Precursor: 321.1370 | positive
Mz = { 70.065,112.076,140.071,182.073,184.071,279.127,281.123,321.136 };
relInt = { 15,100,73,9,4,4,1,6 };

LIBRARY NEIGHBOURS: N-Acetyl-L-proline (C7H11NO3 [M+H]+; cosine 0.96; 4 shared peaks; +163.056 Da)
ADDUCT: [M+H]+
FORMULA: C17H21ClN2O2
SMILES: CC(=O)N1CCCC1C(=O)N1CC(Cc2ccccc2Cl)C1
INSTRUMENT: Bruker timsTOF Pro 2
COLLISION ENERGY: 20 eV
CCS: 172.4
